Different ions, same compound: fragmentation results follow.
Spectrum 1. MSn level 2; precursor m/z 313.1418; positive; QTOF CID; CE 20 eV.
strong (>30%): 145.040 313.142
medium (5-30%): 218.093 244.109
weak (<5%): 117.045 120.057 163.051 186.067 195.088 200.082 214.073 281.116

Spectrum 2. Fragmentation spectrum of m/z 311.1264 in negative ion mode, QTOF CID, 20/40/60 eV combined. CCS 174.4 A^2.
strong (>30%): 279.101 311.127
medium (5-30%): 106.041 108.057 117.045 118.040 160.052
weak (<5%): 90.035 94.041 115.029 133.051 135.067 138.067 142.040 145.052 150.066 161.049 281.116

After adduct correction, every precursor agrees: 312.1345 from 313.1418 as [M+H]+; 312.1337 from 311.1264 as [M-H]-.
FORMULA	C15H16N6O2
FRAGMENTS	from the [M-H]- precursor, 279.101 C14H11N6O-; 160.052 C8H6N3O-; 117.045 C7H5N2-; 108.057 C5H6N3-; 106.041 C5H4N3-
SMILES	COC1CC(c2ncn[nH]2)N(C(=O)c2cc3cccn3cn2)C1
